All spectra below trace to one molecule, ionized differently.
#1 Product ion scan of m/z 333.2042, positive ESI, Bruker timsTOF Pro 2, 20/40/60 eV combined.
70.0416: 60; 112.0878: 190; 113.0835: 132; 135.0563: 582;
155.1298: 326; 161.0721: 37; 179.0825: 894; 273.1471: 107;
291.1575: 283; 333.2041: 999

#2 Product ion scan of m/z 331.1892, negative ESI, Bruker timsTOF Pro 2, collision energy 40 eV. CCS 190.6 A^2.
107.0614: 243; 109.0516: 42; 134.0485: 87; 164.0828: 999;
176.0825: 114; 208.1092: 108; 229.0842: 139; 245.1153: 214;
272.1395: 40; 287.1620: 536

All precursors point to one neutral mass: 332.1969 from 333.2042 as [M+H]+, 332.1965 from 331.1892 as [M-H]-.
{"formula": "C16H24N6O2", "fragments": "from the [M-H]- precursor, 287.1620 C14H19N6O-, 245.1153 C11H13N6O-, 229.0842 C10H9N6O-, 164.0828 C8H10N3O-, 107.0614 C6H7N2-", "smiles": "CC1Cc2c(C(=O)N(C)Cc3nncn3C(C)C)n[nH]c2C(C)O1"}
